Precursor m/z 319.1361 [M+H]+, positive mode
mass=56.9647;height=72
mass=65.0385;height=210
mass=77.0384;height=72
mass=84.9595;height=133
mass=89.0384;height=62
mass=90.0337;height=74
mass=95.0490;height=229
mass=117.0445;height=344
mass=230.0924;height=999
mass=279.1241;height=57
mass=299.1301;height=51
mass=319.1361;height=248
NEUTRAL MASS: 318.1292
FORMULA: C16H16F2N4O
SMILES: O=C(NC1(C(F)F)CC1)c1nc(C2CC2)n(-c2ccccc2)n1
NAME: 5-cyclopropyl-N-[1-(difluoromethyl)cyclopropyl]-1-phenyl-1H-1,2,4-triazole-3-carboxamide
INSTRUMENT: Orbitrap ID-X, MSn scans merged into one pseudo-MS2
COLLISION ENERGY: stepped or merged NCE 20/30/40/60
